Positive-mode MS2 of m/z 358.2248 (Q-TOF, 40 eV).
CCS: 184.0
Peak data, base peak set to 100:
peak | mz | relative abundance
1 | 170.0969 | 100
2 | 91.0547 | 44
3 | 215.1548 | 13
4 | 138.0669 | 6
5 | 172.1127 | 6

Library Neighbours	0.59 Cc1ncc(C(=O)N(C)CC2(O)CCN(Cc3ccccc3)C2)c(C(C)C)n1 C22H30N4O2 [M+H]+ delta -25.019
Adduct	[M+H]+
Formula	C19H27N5O2
Fragments	215.1548 C14H19N2+, 172.1127 C12H14N+, 170.0969 C12H12N+, 138.0669 C6H8N3O+, 91.0547 C7H7+
Smiles	C1COCc2nnc(CN(C)CC3(O)CCN(Cc4ccccc4)C3)n21
